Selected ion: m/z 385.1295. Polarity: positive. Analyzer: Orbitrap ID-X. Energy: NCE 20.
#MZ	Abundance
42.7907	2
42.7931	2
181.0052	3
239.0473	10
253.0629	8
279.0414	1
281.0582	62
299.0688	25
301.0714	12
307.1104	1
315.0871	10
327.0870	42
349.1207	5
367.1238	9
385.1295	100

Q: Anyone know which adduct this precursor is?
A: [M+H]+
Q: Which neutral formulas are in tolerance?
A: C18H21FO8 (+0.5 ppm), C13H26FN4O2PS2 (+0.9 ppm), C14H20N6O5S (+1.7 ppm), C21H20O7 (+3.4 ppm), C16H26F2O4S2 (-4.8 ppm); 69 CHNOPSFCl formulas within 5 ppm
Q: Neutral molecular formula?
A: C21H20O7
Q: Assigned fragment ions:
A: 327.0870 C18H15O6+; 315.0871 C17H15O6+; 301.0714 C16H13O6+
Q: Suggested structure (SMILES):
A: c12c(c(O)c3c(=O)c4c(OC)cccc4oc3c1OC)C1CCCC(C)(O2)O1
